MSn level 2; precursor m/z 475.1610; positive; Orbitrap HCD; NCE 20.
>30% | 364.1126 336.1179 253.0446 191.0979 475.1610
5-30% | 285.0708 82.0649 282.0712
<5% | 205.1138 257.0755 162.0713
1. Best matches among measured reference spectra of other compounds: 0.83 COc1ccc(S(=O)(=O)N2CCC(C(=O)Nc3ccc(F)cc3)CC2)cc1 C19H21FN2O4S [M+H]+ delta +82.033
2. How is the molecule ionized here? [M+H]+
3. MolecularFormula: C23H24F2N4O3S
4. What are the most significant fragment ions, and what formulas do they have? 364.1126 C17H19FN3O3S+; 336.1179 C16H19FN3O2S+; 205.1138 C12H14FN2+; 191.0979 C11H12FN2+; 82.0649 C5H8N+
5. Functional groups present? amide; sulfonamide; benzene ring; piperidine; pyrazole; aryl fluoride
6. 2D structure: n1c(C)c(S(=O)(=O)N2CCC(C(=O)Nc3ccccc3F)CC2)c(C)n1-c1ccc(F)cc1
